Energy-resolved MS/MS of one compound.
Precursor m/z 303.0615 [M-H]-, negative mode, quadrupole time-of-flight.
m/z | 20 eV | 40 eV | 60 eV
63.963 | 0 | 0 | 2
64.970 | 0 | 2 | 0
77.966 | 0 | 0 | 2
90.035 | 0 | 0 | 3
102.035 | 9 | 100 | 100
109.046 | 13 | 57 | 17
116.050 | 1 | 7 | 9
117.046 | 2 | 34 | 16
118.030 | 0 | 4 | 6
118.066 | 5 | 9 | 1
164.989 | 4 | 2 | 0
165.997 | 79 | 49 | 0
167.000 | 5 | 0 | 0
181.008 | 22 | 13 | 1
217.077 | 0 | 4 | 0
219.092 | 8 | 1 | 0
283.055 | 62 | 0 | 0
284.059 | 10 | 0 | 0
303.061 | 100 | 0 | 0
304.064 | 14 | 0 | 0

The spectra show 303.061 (C15H12FN2O2S-) as the strongest signal at low energy, with 102.035 (C7H4N-) taking its place at high energy.
fragments: 283.055 C15H11N2O2S-; 181.008 C7H5N2O2S-; 165.997 C7H4NO2S-; 109.046 C7H6F-; 102.035 C7H4N-
formula: C15H13FN2O2S
smiles: N#Cc1cccc(S(=O)(=O)NCCc2ccccc2F)c1
